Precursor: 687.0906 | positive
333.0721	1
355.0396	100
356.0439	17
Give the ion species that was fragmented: [2M+Na]+
Top-ranked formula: C12H16N2O5S2
Annotate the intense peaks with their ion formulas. 355.0396 C12H16N2NaO5S2+
Which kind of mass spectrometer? Bruker timsTOF Pro 2
Which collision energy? 40 eV
CCS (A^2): 237.0
